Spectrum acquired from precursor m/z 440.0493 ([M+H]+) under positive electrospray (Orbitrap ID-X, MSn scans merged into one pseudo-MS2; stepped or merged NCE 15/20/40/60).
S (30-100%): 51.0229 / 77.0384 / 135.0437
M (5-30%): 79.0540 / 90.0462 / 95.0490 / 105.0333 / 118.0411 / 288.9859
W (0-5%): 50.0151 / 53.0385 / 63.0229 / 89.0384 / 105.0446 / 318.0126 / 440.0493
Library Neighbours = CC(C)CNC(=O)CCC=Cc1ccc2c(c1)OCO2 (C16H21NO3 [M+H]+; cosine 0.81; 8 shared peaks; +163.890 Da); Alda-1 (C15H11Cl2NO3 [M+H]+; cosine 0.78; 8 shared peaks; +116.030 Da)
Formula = C22H18BrNO4
Smiles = O=C(NCc1ccc2c(c1)OCO2)c1ccc(COc2ccc(Br)cc2)cc1
Name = N-(1,3-benzodioxol-5-ylmethyl)-4-[(4-bromophenoxy)methyl]benzamide
